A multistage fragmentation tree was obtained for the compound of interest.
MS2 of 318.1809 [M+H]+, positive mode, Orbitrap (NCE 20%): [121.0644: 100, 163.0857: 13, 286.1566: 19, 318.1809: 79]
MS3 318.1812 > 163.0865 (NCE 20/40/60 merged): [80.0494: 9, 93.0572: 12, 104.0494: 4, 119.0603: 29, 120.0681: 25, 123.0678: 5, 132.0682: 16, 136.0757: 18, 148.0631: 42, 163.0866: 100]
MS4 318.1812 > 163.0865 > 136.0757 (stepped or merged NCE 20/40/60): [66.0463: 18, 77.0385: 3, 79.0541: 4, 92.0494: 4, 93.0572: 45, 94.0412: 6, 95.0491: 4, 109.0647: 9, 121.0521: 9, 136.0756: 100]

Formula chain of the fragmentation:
C17H24N3O3+ -(C8H13NO2)-> C9H11N2O+ -(CHN)-> C8H10NO+
- Formula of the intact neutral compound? C17H23N3O3
- Any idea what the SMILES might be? COCC1(c2nc(Cc3ccc(OC)cc3)no2)CCNCC1
